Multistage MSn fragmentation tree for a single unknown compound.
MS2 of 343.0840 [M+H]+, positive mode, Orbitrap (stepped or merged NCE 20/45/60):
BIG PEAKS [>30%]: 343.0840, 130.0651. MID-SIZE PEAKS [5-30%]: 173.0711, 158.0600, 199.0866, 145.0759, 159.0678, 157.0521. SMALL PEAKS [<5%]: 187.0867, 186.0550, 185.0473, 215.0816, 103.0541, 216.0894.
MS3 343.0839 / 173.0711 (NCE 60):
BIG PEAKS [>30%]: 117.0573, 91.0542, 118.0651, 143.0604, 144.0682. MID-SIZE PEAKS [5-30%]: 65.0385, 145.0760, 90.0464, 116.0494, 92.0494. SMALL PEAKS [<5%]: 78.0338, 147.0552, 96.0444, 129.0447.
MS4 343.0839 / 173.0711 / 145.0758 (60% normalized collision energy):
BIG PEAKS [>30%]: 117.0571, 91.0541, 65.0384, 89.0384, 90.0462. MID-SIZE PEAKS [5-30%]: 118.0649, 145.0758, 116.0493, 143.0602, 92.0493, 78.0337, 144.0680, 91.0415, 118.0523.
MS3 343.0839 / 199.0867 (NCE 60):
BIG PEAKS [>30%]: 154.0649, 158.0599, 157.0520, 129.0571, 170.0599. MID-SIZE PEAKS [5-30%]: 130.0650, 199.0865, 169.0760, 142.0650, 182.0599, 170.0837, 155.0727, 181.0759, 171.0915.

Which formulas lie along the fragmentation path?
C18H16ClN2O3+, minus C8H7ClO2 gives C10H9N2O+, minus CO gives C9H9N2+
C18H16ClN2O3+, minus C6H5ClO2 gives C12H11N2O+
1. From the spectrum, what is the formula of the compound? C18H15ClN2O3
2. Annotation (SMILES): O=C(COc1ccc(Cl)cc1)NCc1cccnc1-c1ccco1
